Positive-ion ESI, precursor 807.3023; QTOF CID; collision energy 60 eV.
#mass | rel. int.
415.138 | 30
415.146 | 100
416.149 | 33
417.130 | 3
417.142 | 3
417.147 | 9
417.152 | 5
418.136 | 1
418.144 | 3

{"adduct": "[2M+Na]+", "formula": "C23H24N2O2S"}
